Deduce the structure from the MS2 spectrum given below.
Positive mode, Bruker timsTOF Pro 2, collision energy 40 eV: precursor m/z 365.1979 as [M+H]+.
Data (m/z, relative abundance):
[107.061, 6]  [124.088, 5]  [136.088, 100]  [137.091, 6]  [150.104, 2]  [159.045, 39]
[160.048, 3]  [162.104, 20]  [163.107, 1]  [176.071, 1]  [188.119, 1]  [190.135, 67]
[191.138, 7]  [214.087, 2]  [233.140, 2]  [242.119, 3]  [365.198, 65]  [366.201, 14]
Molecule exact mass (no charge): 364.1899
Fragment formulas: 190.135 C11H16N3+, 162.104 C9H12N3+, 159.045 C10H7O2+, 136.088 C7H10N3+, 107.061 C6H7N2+
Fragment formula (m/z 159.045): C10H7O2+
How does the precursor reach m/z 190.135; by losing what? C10H9NO2
What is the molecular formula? C21H24N4O2
Which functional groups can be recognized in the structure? amide, aniline nitrogen, benzene ring, piperidine, furan, pyrimidine
Connectivity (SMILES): Cc1ccc2oc(C(=O)NC3CCN(c4cc(C)nc(C)n4)CC3)cc2c1
Which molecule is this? N-[1-(2,6-dimethylpyrimidin-4-yl)piperidin-4-yl]-5-methyl-1-benzofuran-2-carboxamide
